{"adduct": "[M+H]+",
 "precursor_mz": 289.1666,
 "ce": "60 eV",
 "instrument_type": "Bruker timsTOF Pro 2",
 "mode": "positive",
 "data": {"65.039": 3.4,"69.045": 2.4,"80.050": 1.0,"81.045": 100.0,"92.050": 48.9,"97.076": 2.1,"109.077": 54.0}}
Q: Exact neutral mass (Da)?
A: 288.1586
Q: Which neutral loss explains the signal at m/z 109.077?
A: C9H12N2O2
Q: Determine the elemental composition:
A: C15H20N4O2
Q: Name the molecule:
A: 3-{[(1-ethyl-1H-imidazol-2-yl)methyl][(pyridin-3-yl)methyl]amino}propanoic acid
Q: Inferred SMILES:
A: CCn1ccnc1CN(CCC(=O)O)Cc1cccnc1
